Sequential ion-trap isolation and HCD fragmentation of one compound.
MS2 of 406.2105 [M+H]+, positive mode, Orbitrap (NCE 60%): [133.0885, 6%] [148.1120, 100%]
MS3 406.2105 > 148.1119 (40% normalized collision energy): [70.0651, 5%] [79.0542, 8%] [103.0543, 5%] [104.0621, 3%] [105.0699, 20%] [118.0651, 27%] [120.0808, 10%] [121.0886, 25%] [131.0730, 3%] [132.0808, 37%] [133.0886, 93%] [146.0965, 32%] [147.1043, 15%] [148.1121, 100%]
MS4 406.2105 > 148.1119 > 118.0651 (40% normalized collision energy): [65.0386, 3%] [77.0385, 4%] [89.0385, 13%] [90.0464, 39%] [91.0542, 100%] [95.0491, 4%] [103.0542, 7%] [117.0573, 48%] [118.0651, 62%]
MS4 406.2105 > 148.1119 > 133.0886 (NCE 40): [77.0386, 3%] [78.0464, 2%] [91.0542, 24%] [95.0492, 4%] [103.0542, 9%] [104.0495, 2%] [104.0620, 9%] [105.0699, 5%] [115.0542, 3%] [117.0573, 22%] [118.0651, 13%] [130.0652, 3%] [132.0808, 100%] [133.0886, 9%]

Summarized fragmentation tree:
C22H27F3N3O+ -(C12H13F3N2O)-> C10H14N+ -(C2H6)-> C8H8N+
C22H27F3N3O+ -(C12H13F3N2O)-> C10H14N+ -(CH3)-> C9H11N+
{"formula": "C22H26F3N3O", "smiles": "CC(NC(=O)C1CNCC1c1ccc(C(F)(F)F)cc1)c1ccc(N(C)C)cc1"}
